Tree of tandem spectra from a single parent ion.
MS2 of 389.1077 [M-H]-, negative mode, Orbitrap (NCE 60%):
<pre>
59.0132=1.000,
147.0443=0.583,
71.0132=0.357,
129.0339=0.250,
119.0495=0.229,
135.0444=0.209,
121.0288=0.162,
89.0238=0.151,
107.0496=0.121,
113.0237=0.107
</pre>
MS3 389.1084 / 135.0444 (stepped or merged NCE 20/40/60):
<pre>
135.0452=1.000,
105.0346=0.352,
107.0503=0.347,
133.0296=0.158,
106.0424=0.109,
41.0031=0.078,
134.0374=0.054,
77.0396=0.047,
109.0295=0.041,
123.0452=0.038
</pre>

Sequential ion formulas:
C16H21O11-, minus C8H14O9 gives C8H7O2-
So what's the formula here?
C16H22O11
Ontology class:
Prenol lipids
Predicted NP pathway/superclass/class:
Terpenoids > Monoterpenoids > Iridoids monoterpenoids
Identified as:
Monotropein
Assigned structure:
OC1C(O)C(CO)OC(OC2OC=C(C(=O)O)C3C=CC(O)(CO)C23)C1O
